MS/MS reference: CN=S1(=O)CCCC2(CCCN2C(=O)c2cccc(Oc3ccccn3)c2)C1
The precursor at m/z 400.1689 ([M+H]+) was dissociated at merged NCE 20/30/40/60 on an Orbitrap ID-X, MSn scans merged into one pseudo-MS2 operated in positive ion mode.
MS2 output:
mz:78.0338; rel_int:57; label:C5H4N+ / mz:89.0385; rel_int:54; label:C7H5+ / mz:96.0443; rel_int:75; label:C5H6NO+ / mz:115.0542; rel_int:209 / mz:141.0573; rel_int:122 / mz:166.0652; rel_int:61; label:C12H8N+ / mz:170.0601; rel_int:999; label:C11H8NO+ / mz:184.0757; rel_int:262; label:C12H10NO+ / mz:185.0835; rel_int:270; label:C12H11NO+ / mz:198.0549; rel_int:230; label:C12H8NO2+ / mz:216.0657; rel_int:54 / mz:223.0867; rel_int:63; label:C14H11N2O+ / mz:227.1306; rel_int:120; label:C15H17NO+ / mz:279.1130; rel_int:397; label:C17H15N2O2+ / mz:321.1597; rel_int:171; label:C20H21N2O2+ / mz:400.1683; rel_int:86; label:C21H26N3O3S+
